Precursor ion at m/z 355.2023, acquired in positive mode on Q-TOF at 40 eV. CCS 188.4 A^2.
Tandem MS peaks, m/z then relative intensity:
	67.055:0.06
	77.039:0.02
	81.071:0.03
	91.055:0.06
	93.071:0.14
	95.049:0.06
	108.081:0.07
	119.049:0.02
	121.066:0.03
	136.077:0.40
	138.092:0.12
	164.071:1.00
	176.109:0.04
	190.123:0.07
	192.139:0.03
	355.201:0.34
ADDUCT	[M+H]+
FORMULA	C21H26N2O3
SMILES	COc1cccc(C2CCN(C(=O)c3cc(O)nc(C(C)C)c3)CC2)c1
